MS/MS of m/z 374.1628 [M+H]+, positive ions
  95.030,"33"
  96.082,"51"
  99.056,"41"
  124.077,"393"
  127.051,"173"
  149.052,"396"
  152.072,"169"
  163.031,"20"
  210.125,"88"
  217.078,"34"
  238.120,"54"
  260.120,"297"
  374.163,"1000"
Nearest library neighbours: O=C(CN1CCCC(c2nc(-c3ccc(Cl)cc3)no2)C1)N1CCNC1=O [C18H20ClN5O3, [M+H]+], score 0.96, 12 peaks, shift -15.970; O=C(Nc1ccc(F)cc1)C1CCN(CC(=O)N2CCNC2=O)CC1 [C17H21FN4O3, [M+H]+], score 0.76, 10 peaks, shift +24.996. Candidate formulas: C10H22ClF2N9O2 (+0.6 ppm), C18H20FN5O3 (+1.4 ppm), C14H24FN7S2 (+9.8 ppm); 72 CHNOPSFCl formulas within 10 ppm. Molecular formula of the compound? C18H20FN5O3. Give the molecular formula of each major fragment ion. 260.120 C14H15FN3O+, 217.078 C12H10FN2O+, 149.052 C8H6FN2+, 99.056 C4H7N2O+, 96.082 C6H10N+. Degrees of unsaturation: 11. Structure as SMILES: O=C(CN1CCCC(c2nc(-c3ccc(F)cc3)no2)C1)N1CCNC1=O. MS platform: Bruker timsTOF Pro 2. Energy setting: stepped 20/40/60 eV. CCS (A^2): 194.7.
